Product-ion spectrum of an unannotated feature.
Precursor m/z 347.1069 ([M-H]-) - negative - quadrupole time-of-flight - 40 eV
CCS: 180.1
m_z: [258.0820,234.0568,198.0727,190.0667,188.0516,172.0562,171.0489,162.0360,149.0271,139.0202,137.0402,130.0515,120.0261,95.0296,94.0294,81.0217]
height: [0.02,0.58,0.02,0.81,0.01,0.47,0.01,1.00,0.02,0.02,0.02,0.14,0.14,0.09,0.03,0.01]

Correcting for [M-H]-, the parent compound comes out at 347.1069 + 1.0073 = 348.1142 Da.
92 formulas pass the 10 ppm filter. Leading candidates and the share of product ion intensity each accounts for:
C10H15ClF2N10 +1.2 ppm, 100%
C15H14F2N6O2 -1.3 ppm, 100%
C17H17FN2O5 +5.8 ppm, 100%
No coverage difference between C17H17FN2O5 and C10H15ClF2N10 was observed; formula = C17H17FN2O5 (+5.8 ppm, RDBE 10).
Can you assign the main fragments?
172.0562 C11H7FN-, loss of C6H9NO5
162.0360 C9H5FNO-, loss of C8H11NO4
130.0515 C5H8NO3-, loss of C12H8FNO2
95.0296 C6H4F-, loss of C11H12N2O5
Substructure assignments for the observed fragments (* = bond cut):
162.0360 *c1ncc(-c2ccc(F)cc2)o1
130.0515 *N1CCOCC1C(=O)O
95.0296 *c1ccc(F)cc1
What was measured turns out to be O=C(O)C1COCCN1C(=O)CCc1ncc(-c2ccc(F)cc2)o1, i.e. C17H17FN2O5.
Stereochemistry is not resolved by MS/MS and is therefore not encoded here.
